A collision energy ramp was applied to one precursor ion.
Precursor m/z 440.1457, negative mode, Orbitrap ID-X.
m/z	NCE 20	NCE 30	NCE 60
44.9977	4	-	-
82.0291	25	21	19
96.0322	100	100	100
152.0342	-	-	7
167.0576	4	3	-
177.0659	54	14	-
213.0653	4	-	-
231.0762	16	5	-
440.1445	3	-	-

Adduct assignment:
[M-H]-
Molecular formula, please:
C22H23N3O7
Compound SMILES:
COc1cc(NC(=O)C2C3C=CC4(CN(c5cc(C)on5)C(=O)C24)O3)cc(OC)c1OC
